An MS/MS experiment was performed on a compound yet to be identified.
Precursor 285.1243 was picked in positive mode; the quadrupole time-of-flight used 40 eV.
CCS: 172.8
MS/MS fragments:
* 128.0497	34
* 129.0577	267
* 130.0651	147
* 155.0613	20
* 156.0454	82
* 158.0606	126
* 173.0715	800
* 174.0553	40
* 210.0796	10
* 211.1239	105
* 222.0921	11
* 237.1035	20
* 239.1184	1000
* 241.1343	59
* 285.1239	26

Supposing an [M+H]+ ion, M works out to 285.1243 - 1.0073 = 284.1170 Da.
Against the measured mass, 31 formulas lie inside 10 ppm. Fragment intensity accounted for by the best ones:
C7H18FN6O3P +2.9 ppm, 100%
C16H16N2O3 +3.3 ppm, 100%
C10H17N6O2P +6.9 ppm, 96%
C9H13FN8O2 +8.7 ppm, 97%
Equal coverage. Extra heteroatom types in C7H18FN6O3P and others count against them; C16H16N2O3 stands (+3.3 ppm, RDBE 10).
Fragment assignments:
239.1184 C15H15N2O+, loss of formic acid (or H2O + CO) (CH2O2)
173.0715 C10H9N2O+, loss of C6H8O2
158.0606 C10H8NO+, loss of C6H9NO2
130.0651 C9H8N+, loss of C7H9NO3
129.0577 C9H7N+, loss of C7H10NO3
Interpreted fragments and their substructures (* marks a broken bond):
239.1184 *C1(NC(=O)c2ccc3ncccc3c2)CCCC1
173.0715 *NC(=O)c1ccc2ncccc2c1
158.0606 *C(=O)c1ccc2ncccc2c1
130.0651 *c1ccc2ncccc2c1
This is 1-(quinoline-6-amido)cyclopentane-1-carboxylic acid (C16H16N2O3): c12cccnc1ccc(C(=O)NC1(C(=O)O)CCCC1)c2
